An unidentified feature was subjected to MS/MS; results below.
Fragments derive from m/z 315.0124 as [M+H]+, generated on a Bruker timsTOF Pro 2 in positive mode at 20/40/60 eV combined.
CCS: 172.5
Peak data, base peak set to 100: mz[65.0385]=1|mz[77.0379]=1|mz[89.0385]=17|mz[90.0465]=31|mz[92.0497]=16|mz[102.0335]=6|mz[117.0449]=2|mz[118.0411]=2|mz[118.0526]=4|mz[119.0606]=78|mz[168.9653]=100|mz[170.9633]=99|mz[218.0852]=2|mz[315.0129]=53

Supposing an [M+H]+ ion, M works out to 315.0124 - 1.0073 = 314.0051 Da.
Elemental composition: C15H11BrN2O, -1.1 ppm, RDBE 11.
Sub-formulas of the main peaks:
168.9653 C7H6Br+, loss of C8H6N2O
119.0606 C7H7N2+, loss of C8H5BrO
118.0526 C7H6N2+, loss of C8H6BrO
102.0335 C7H4N+, loss of C8H8BrNO
92.0497 C6H6N+, loss of C9H6BrNO
90.0465 C7H6+, loss of C8H6BrN2O
89.0385 C7H5+, loss of C8H7BrN2O
Pretty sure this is 2-(4-bromophenyl)-N-(4-cyanophenyl)acetamide, C15H11BrN2O, SMILES N#Cc1ccc(NC(=O)Cc2ccc(Br)cc2)cc1.
